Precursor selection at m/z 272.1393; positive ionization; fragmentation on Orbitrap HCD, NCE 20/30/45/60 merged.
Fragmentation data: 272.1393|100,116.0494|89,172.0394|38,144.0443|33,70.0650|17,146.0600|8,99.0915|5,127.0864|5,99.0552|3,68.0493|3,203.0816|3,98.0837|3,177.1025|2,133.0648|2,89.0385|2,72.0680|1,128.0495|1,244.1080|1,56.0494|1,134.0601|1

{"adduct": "[M+H]+", "neutral_mass": "271.1321", "precursor_ion": "C15H18N3O2+", "fragments": "172.0394 C10H6NO2+, 146.0600 C9H8NO+, 144.0443 C9H6NO+, 127.0864 C6H11N2O+, 116.0494 C8H6N+, 99.0915 C5H11N2+, 99.0552 C4H7N2O+, 70.0650 C4H8N+", "diagnostic_ions": "70.0650 = pyrrolinium (proline/pyrrolidine immonium)", "formula": "C15H17N3O2", "rdbe": "9", "groups": "amide; secondary amine; benzene ring; pyridine; pyrrolidine", "smiles": "CN(C(=O)c1cc(=O)[nH]c2ccccc12)C1CCNC1"}
